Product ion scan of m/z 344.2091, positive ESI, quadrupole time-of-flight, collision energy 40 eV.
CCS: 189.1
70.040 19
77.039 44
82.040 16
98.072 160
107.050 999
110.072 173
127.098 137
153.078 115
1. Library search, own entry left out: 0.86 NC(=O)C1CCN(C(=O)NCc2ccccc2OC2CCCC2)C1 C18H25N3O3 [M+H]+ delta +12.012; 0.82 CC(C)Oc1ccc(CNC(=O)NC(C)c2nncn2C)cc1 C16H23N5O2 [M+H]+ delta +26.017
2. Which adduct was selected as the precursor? [M+H]+
3. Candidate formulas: C16H30N3O3P (-1.9 ppm), C18H25N5O2 (+2.9 ppm), C14H31ClFN3O3 (-5.8 ppm); 27 CHNOPSFCl formulas within 10 ppm
4. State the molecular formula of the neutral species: C18H25N5O2
5. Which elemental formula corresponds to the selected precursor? C18H26N5O2+
6. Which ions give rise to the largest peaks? 153.078 C6H9N4O+, 127.098 C5H11N4+, 110.072 C5H8N3+, 107.050 C7H7O+, 98.072 C4H8N3+, 77.039 C6H5+
7. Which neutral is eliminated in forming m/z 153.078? C12H17NO
8. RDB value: 9
9. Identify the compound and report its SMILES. CCn1cnnc1CNC(=O)NCc1ccc(OC2CCCC2)cc1
10. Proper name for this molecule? 1-{[4-(cyclopentyloxy)phenyl]methyl}-3-[(4-ethyl-4H-1,2,4-triazol-3-yl)methyl]urea
